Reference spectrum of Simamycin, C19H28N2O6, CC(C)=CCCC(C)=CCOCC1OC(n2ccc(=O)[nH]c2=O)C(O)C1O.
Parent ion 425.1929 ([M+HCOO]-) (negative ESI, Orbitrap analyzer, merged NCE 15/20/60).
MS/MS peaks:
41.9982 35
44.9978 3
66.0345 5
82.0295 14
110.0244 12
111.0195 4
122.0244 2
153.0302 2
336.1794 15
379.1850 100
